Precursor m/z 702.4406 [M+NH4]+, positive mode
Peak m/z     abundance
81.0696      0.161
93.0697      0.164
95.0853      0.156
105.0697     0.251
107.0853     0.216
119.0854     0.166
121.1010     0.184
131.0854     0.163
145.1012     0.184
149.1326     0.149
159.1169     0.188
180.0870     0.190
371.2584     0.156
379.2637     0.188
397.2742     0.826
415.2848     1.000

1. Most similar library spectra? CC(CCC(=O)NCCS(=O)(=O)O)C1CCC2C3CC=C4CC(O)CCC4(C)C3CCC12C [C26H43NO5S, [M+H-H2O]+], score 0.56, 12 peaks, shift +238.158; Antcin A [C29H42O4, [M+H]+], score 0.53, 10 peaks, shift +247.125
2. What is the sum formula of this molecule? C36H60O12
3. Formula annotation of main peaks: 415.2848 C26H39O4+; 397.2742 C26H37O3+; 159.1169 C12H15+; 107.0853 C8H11+; 105.0697 C8H9+
4. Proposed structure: CC(CC(O)C(O)C(C)(C)O)C1CCC2(C)C3CCC4C(C)(C(=O)OC5OC(CO)C(O)C(O)C5O)C(O)CC(O)C45CC35CCC12C
5. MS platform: Orbitrap ID-X, MSn scans merged into one pseudo-MS2
6. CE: stepped or merged NCE 15/20/40/60
